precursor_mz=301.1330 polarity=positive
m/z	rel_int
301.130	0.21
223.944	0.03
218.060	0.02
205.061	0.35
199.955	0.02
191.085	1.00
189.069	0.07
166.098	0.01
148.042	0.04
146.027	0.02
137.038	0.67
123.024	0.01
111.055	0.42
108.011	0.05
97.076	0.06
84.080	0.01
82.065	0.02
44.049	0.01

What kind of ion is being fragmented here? [M+H]+
Neutral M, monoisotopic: 300.1256
Formulas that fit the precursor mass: C12H20N4O3S (+0.4 ppm), C13H26Cl2O3 (-0.6 ppm), C13H13FN8 (+3.3 ppm); 18 CHNOPSFCl formulas within 5 ppm
Which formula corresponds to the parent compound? C12H20N4O3S
Double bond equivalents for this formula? 5
Give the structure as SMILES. Cc1cnc(OC2CCN(S(=O)(=O)N(C)C)CC2)nc1
Instrument: Orbitrap ID-X
Energy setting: NCE 20
